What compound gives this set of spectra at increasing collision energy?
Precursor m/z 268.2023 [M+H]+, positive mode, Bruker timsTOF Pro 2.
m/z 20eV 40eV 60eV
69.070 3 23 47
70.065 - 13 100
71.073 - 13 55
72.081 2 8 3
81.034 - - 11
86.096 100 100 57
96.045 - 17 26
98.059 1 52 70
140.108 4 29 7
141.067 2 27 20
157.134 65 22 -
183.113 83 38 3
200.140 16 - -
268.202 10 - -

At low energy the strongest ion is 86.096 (C5H12N+), but at high energy 70.065 (C4H8N+) outgrows it.
- Main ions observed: 200.140 C9H18N3O2+; 183.113 C9H15N2O2+; 157.134 C8H17N2O+; 141.067 C6H9N2O2+; 140.108 C8H14NO+; 98.059 C5H8NO+; 96.045 C5H6NO+; 86.096 C5H12N+
- Elemental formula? C14H25N3O2
- Structure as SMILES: CCCN1CC(CNC(=O)NC2CC2(C)C)CC1=O
